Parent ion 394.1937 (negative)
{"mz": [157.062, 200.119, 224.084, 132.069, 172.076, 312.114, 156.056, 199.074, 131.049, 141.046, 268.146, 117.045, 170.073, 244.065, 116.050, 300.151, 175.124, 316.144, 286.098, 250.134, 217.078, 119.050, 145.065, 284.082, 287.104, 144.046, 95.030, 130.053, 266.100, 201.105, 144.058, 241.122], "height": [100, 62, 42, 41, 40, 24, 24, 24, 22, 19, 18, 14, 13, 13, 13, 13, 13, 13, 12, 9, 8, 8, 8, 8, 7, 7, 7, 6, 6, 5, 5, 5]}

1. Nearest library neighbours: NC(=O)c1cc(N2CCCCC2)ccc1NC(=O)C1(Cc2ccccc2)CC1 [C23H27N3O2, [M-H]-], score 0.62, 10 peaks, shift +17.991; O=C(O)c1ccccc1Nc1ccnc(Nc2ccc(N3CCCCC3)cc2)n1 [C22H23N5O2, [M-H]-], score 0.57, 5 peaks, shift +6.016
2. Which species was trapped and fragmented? [M-H]-
3. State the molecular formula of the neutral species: C23H26FN3O2
4. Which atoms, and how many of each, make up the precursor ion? C23H25FN3O2-
5. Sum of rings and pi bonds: 12
6. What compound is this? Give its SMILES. NC(=O)c1cc(N2CCCCC2)ccc1NC(=O)C1(Cc2ccccc2F)CC1
7. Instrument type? Bruker timsTOF Pro 2
8. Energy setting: 60 eV
9. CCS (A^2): 205.3
